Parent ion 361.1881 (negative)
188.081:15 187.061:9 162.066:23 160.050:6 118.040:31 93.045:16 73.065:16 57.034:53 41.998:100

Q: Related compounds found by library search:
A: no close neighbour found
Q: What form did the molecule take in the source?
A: [M-H]-
Q: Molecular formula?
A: C18H26N4O4
Q: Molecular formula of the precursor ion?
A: C18H25N4O4-
Q: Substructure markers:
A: 41.998 = cyanate
Q: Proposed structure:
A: CC(C)C(=O)Nc1ncccc1C(=O)NC1CN(C(=O)OC(C)(C)C)C1
Q: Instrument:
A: Orbitrap ID-X
Q: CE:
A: NCE 60%
